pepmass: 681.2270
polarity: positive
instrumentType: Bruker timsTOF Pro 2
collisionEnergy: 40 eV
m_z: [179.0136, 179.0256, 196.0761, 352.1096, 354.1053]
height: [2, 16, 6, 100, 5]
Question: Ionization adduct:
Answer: [2M+Na]+
Question: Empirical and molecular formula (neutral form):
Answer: C17H19N3O2S
Question: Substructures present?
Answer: urea, benzene ring, thiazole
Question: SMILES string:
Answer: O=C(Nc1nc2c(s1)COCC2)NC(c1ccccc1)C1CC1
